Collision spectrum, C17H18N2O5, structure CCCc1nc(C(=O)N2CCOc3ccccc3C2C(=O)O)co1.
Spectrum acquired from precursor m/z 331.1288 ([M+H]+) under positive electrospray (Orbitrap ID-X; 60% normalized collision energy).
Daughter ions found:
strong (>30%): 55.054 110.060 [C6H8NO+] 137.071 [C7H9N2O+] 156.066
medium (5-30%): 45.034 [C2H5O+] 80.050 [C5H6N+] 82.065 [C5H8N+] 148.076 [C9H10NO+] 181.097 [C9H13N2O2+]
weak (<5%): 65.039 [C5H5+] 67.042 [C4H5N+] 72.044 [C3H6NO+] 133.029 [C8H5O2+]
